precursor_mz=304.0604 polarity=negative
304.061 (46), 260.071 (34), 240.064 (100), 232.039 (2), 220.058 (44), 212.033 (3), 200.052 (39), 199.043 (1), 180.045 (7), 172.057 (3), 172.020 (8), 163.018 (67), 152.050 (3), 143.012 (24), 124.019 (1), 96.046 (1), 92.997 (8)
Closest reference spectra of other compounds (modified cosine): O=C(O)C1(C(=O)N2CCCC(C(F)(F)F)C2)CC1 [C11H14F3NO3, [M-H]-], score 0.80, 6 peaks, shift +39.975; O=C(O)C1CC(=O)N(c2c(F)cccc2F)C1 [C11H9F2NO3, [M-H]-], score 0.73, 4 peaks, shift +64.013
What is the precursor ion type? [M-H]-
Elemental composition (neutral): C13H11F4NO3
Substructures: carboxylic acid; amide; benzene ring; pyrrolidine; trifluoromethyl; aryl fluoride
Canonical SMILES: O=C(O)C1CCCN1C(=O)c1cc(F)cc(C(F)(F)F)c1
Which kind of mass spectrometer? Bruker timsTOF Pro 2
Energy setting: 20/40/60 eV combined
Collision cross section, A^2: 162.7
